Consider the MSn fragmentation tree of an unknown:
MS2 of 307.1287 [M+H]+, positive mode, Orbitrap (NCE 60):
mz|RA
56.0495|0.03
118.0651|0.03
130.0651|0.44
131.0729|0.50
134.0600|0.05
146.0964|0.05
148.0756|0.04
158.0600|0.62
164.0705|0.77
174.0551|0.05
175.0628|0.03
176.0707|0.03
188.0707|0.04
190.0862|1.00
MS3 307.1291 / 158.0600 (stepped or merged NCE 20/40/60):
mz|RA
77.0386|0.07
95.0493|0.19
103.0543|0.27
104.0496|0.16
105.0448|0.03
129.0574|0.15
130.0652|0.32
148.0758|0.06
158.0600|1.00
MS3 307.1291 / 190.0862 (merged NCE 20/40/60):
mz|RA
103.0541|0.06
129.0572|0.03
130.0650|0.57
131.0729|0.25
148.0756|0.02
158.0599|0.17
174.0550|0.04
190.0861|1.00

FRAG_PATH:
C15H19N2O5+, minus C5H11NO4 gives C10H8NO+
C15H19N2O5+, minus C4H7NO3 gives C11H12NO2+
formula: C15H18N2O5
smiles: COC(=O)c1ccc2c(c1)CCC(NC(=O)C(C)O)C(=O)N2
